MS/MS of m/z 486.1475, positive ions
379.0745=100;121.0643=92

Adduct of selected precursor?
[M+H]+
Neutral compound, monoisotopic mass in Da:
485.1409
Formulas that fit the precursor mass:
C27H23N3O4S (-1.5 ppm), C15H31F3N3O5PS2 (+1.5 ppm), C17H28ClN3O11 (-2.1 ppm), C20H23N9O2S2 (-2.9 ppm), C21H29Cl2N5O2S (-3.5 ppm); 185 CHNOPSFCl formulas within 5 ppm
Empirical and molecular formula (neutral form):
C27H23N3O4S
Top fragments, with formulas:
379.0745 C20H15N2O4S+, 121.0643 C8H9O+
Identify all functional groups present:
amide, methoxy, thioether, benzene ring, furan, pyrimidine
Identify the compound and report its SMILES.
C(c1cccc(OC)c1)n1c(SCC(=O)NCc2ccccc2)nc2c(oc3ccccc32)c1=O
Instrument:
Orbitrap ID-X
Energy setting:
20% (normalized)
